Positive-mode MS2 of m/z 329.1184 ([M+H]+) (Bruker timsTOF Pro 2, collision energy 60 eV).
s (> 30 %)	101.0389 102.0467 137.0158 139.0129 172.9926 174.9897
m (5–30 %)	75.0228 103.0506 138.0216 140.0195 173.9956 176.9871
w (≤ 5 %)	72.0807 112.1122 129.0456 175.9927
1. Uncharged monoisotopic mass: 328.1109
2. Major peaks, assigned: 172.9926 C8H7Cl2+; 137.0158 C8H6Cl+; 102.0467 C8H6+
3. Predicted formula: C16H22Cl2N2O
4. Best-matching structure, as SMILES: CC(C(=O)NCC(C)N1CCCC1)c1c(Cl)cccc1Cl
